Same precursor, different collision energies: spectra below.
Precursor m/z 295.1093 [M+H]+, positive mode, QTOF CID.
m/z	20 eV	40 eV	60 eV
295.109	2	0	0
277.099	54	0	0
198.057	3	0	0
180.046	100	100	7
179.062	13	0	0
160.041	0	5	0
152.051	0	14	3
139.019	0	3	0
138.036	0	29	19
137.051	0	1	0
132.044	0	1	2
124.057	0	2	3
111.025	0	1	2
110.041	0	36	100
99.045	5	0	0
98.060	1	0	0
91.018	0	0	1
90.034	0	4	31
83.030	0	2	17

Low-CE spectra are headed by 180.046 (C9H7FNO2+); high-CE spectra are headed by 110.041 (C6H5FN+).
Label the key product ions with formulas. 277.099 C14H14FN2O3+; 180.046 C9H7FNO2+; 179.062 C9H8FN2O+; 152.051 C8H7FNO+; 138.036 C7H5FNO+; 110.041 C6H5FN+. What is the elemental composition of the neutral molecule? C14H15FN2O4. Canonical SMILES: C1(CNC(=O)c2ccc(F)c(NC(C)=O)c2)(C(=O)O)CC1.
